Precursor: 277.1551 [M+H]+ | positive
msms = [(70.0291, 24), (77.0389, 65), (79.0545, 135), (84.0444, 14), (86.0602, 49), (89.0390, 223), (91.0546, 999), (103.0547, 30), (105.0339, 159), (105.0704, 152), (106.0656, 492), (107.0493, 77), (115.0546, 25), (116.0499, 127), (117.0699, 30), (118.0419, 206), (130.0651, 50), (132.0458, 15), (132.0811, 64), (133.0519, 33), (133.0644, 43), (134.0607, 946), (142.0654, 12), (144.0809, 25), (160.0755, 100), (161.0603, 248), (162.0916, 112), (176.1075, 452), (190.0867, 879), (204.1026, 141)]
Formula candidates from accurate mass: C15H20N2O3 (+1.6 ppm), C10H21ClN6O (+4.7 ppm), C9H21N6O2P (+5.3 ppm), C15H20F4 (-8.3 ppm); 13 CHNOPSFCl formulas within 10 ppm. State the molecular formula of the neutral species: C15H20N2O3. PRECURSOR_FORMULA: C15H21N2O3+. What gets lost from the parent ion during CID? C4H9NO (morpholine) to 190.0867. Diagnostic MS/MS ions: 105.0339 = benzoyl, 91.0546 = benzyl/tropylium. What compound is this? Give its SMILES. CCC(=O)NCc1ccc(C(=O)N2CCOCC2)cc1. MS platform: Bruker timsTOF Pro 2. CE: 40 eV. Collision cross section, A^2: 170.0.
